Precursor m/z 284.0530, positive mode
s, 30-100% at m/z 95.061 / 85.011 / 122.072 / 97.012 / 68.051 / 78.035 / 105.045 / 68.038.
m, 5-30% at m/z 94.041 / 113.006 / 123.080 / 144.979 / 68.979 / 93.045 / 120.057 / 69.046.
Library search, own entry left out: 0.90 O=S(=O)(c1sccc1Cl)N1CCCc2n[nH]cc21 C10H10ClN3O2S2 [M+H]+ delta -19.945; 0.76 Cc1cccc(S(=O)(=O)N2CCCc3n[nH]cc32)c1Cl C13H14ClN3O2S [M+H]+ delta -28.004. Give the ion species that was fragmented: [M+H]+. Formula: C11H13N3O2S2. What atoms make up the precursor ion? C11H14N3O2S2+. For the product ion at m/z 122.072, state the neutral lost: C5H6O2S2. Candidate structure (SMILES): Cc1csc(S(=O)(=O)N2CCCc3n[nH]cc32)c1. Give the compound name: 4-[(4-methylthiophen-2-yl)sulfonyl]-2H,4H,5H,6H,7H-pyrazolo[4,3-b]pyridine. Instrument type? Bruker timsTOF Pro 2. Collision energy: 60 eV. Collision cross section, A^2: 164.4.
